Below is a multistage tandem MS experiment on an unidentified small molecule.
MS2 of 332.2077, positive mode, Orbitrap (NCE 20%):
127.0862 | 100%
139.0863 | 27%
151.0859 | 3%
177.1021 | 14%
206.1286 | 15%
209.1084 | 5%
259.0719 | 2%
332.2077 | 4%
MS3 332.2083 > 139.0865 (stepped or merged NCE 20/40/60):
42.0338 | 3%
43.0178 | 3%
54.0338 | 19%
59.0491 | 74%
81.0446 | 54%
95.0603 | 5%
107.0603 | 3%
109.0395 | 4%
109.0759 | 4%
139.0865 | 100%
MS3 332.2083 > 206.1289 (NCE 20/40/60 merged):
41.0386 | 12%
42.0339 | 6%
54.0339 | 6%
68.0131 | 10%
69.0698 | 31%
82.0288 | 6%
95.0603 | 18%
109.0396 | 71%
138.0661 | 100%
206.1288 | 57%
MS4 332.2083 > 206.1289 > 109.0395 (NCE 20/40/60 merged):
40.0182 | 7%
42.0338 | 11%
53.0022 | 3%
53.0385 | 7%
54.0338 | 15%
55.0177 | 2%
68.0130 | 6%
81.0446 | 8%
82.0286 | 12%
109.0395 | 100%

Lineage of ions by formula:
C17H26N5O2+ -(C10H15N3O)-> C7H11N2O+
C17H26N5O2+ -(C6H10N2O)-> C11H16N3O+ -(C6H11N)-> C5H5N2O+
{"adduct": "[M+H]+", "formula": "C17H25N5O2", "name": "1-cyclopentyl-N-{[1-(2-methoxyethyl)-1H-pyrazol-4-yl]methyl}-5-methyl-1H-pyrazole-4-carboxamide", "smiles": "COCCn1cc(CNC(=O)c2cnn(C3CCCC3)c2C)cn1"}
